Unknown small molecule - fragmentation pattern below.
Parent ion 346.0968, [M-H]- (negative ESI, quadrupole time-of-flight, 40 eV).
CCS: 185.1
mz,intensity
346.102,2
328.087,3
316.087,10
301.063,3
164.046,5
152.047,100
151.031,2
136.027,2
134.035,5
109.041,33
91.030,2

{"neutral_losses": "CH2O (formaldehyde) to 316.087", "formula": "C17H18ClN3O3", "smiles": "NC(=O)c1c[nH]c(C(=O)N2CC(CO)C(c3ccc(Cl)cc3)C2)c1"}
